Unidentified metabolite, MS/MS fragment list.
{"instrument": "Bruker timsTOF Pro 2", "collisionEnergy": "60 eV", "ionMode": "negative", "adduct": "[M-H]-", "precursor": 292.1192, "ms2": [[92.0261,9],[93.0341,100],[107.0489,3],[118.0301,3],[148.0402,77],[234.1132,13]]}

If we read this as [M-H]-, the neutral should be 292.1192 + 1.0073 = 293.1265 Da.
Mass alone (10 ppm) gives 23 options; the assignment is C15H19NO5, error +0.5 ppm, RDBE 7.
Subformula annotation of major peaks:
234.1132 C13H16NO3-, loss of C2H2O2
148.0402 C8H6NO2-, loss of C7H12O3
118.0301 C7H4NO-, loss of C8H14O4
93.0341 C6H5O-, loss of C9H13NO4
92.0261 C6H4O-, loss of C9H14NO4
Assign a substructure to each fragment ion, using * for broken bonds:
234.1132 *Oc1cccc(C(=O)NCC2CCCOC2)c1
118.0301 *NC(=O)c1cccc(*)c1
93.0341 *Oc1cccc(*)c1
92.0261 *Oc1cccc(*)c1
Conclusion: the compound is O=C(O)COc1cccc(C(=O)NCC2CCCOC2)c1, formula C15H19NO5.
